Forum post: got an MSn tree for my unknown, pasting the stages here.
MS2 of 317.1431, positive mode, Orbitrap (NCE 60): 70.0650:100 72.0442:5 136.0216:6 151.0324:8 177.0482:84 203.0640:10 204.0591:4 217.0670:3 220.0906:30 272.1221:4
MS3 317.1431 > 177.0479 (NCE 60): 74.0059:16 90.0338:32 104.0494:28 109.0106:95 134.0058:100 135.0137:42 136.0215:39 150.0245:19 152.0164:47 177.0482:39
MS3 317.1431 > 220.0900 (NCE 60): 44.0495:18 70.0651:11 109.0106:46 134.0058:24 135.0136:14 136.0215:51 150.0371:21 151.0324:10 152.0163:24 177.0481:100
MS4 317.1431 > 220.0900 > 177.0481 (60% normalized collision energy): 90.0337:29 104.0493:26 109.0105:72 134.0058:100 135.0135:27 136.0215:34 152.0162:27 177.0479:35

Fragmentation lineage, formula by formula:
C16H21N4OS+ -(C7H12N2O)-> C9H9N2S+
C16H21N4OS+ -(C5H7NO)-> C11H14N3S+ -(C2H5N)-> C9H9N2S+
PRECURSOR_TYPE: [M+H]+. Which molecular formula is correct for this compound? C16H20N4OS. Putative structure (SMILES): O=C1NCCCC1N1CCN(c2nsc3ccccc23)CC1. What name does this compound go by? 3-[4-(1,2-benzothiazol-3-yl)piperazin-1-yl]piperidin-2-one.
